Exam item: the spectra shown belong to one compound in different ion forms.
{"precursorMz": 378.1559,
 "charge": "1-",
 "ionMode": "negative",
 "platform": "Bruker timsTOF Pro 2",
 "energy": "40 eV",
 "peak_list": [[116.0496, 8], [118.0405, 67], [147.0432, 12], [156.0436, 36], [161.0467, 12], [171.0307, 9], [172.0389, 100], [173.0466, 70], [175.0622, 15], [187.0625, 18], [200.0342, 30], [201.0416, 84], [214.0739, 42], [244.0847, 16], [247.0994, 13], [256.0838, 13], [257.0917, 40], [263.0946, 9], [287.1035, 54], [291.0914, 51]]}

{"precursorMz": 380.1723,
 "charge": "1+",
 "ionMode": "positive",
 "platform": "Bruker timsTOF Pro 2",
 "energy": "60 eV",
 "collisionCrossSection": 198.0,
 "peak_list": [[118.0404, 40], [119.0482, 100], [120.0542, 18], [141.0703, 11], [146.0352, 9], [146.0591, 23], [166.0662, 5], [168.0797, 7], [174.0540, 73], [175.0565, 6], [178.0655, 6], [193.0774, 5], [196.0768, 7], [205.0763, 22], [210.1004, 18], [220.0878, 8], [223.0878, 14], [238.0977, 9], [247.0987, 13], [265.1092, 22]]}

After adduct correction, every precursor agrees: 379.1632 from 378.1559 as [M-H]-, 379.1650 from 380.1723 as [M+H]+.
formula: C20H21N5O3
fragments: from the [M-H]- precursor, 291.0914 C16H11N4O2-, 201.0416 C9H5N4O2-, 173.0466 C8H5N4O-, 172.0389 C10H6NO2-, 118.0405 C6H4N3-
smiles: O=C(NC(Cc1ccccc1)C(=O)N1CCOCC1)c1ccc2nncn2c1
